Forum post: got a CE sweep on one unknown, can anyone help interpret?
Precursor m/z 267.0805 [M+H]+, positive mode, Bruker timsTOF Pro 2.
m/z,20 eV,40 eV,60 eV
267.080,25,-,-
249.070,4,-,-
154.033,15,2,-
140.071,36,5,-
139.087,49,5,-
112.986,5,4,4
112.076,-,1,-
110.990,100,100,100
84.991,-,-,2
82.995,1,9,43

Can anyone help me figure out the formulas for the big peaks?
154.033 C7H8NOS+, 140.071 C7H10NO2+, 139.087 C7H11N2O+, 110.990 C5H3OS+, 82.995 C4H3S+
MolecularFormula:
C12H14N2O3S
Proposed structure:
O=C(NCCN1C(=O)CCCC1=O)c1ccsc1
